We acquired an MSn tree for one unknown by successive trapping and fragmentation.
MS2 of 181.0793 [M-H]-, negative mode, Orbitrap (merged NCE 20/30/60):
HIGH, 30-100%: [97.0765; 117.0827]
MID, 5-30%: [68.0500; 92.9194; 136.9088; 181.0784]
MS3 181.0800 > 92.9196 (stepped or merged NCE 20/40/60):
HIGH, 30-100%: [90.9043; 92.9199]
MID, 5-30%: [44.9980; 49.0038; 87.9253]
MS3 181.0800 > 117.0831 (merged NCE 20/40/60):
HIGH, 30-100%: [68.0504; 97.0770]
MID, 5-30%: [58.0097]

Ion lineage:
C6H11F2N2O2- -(CHFO2)-> C5H10FN2-
Formula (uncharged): C6H12F2N2O2. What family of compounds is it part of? Amino acids, peptides, and analogues. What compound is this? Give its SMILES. NCCCC(N)(C(=O)O)C(F)F. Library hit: Eflornithine.
